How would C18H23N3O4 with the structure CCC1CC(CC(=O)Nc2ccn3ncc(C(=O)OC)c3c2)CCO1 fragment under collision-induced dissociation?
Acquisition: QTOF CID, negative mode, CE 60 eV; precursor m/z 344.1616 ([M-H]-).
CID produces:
≤ 5 %	175.0396 157.0275 130.0411 [C7H4N3-] 115.0305 [C7H3N2-] 216.0406 [C10H6N3O3-] 230.0571 [C11H8N3O3-]
5–30 %	190.0623 [C9H8N3O2-] 158.0357 [C8H4N3O-] 104.0387
> 30 %	131.0491
CCS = 191.4
